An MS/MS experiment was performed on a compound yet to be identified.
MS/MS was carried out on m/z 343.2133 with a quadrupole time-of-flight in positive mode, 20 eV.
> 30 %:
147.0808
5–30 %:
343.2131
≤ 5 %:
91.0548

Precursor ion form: [M+H]+. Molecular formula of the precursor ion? C19H27N4O2+. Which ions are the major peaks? 147.0808 C10H11O+. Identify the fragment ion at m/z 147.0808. C10H11O+. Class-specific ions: 91.0548 = benzyl/tropylium. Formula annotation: C19H26N4O2. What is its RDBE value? 9. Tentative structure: COc1ccccc1C=CCN1CCCC(O)(Cc2nncn2C)C1.
